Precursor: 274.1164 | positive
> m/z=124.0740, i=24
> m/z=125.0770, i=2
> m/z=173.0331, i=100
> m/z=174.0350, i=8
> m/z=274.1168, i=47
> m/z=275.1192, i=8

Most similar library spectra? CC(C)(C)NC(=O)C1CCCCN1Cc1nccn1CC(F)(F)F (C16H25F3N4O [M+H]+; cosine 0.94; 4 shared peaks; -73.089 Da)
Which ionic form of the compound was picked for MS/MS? [M+Na]+
Identify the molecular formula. C12H17N3O3
Write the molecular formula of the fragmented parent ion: C12H17N3NaO3+
SMILES: O1CCCC1CNC(=O)Nc1cccn(C)c1=O
Which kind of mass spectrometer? Bruker timsTOF Pro 2
Collision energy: 20 eV
CCS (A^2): 157.6
